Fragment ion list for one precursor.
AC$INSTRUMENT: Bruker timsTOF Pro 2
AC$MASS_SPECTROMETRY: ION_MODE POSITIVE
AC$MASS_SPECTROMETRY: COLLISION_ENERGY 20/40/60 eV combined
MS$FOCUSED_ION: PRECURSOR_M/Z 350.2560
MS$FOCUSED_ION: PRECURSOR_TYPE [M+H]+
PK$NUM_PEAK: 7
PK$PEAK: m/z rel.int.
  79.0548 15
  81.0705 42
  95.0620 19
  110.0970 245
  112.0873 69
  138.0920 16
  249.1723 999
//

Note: [M+H]+ assumed; M = 350.2560 - 1.0073 = 349.2487 Da.
formula_candidates=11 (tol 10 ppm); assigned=C18H31N5O2; error=+2.7 ppm; rdbe=6
Which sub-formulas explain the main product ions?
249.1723 C13H21N4O+, loss of C5H11NO
112.0873 C5H10N3+, loss of C13H22N2O2
110.0970 C7H12N+, loss of C11H20N4O2
81.0705 C6H9+, loss of C12H23N5O2
Spectrum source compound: CCN(CC)C(=O)C1(NCC(=O)Nc2c(C)n[nH]c2C)CCCCC1, C18H31N5O2.
